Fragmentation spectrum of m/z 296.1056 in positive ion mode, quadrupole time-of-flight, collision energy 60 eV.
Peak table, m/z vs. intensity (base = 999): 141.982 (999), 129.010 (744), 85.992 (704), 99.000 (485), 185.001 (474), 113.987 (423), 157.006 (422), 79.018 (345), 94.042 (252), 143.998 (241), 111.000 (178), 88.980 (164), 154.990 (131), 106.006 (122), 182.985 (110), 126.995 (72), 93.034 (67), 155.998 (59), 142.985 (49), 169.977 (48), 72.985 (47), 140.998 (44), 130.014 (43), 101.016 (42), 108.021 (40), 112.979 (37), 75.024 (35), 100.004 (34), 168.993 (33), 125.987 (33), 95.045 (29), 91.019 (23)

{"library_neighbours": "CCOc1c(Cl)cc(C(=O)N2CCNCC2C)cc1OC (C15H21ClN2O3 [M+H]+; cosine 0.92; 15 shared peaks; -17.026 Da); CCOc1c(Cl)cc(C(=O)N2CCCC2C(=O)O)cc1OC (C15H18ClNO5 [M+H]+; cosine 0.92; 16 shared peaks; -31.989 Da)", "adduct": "[M+H]+", "neutral_mass": "295.0975", "formula": "C15H18ClNO3", "precursor_ion": "C15H19ClNO3+", "fragments": "185.001 C8H6ClO3+; 157.006 C7H6ClO2+; 129.010 C6H6ClO+; 111.000 C6H4Cl+; 79.018 C5H3O+", "smiles": "CC#CCCNC(=O)c1cc(Cl)c(OCC)c(OC)c1"}
